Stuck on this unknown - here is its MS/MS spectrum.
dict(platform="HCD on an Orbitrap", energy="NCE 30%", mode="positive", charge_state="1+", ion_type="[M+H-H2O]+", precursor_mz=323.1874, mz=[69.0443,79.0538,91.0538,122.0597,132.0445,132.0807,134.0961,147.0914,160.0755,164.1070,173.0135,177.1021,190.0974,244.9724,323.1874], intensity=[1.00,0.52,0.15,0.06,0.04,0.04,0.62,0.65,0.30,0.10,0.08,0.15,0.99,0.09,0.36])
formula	C19H24N4O2
smiles	O=C(NC1CC(Cn2cccn2)CC1O)N1CCCc2ccccc21
